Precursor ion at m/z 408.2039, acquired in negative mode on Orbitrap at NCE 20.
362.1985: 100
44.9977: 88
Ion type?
[M+HCOO]-
Neutral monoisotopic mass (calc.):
363.2059
Predicted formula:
C21H25N5O
Ion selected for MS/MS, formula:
C22H26N5O3-
Structure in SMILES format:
Cn1cc(C(=O)Nc2cnn(Cc3ccccc3)c2)c(C2CCCCC2)n1
What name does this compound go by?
N-(1-benzyl-1H-pyrazol-4-yl)-3-cyclohexyl-1-methyl-1H-pyrazole-4-carboxamide
